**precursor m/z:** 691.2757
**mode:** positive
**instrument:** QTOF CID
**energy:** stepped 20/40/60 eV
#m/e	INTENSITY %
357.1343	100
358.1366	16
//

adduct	[2M+Na]+
formula	C19H18N4O2
